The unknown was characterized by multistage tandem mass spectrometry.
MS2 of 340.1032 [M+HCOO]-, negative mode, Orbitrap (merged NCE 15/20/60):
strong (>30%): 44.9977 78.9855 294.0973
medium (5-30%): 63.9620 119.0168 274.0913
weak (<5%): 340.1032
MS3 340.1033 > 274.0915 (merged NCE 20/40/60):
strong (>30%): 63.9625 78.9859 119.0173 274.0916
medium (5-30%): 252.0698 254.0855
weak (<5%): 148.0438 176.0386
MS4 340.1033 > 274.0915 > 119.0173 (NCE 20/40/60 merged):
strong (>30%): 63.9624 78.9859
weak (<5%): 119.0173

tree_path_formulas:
C13H20F2NO5S- -(CH3FO2)-> C12H17FNO3S- -(C8H10FNO)-> C4H7O2S-
FORMULA	C12H19F2NO3S
SMILES	CS(=O)(=O)C1(CNC(=O)C2CCCC(F)(F)C2)CC1
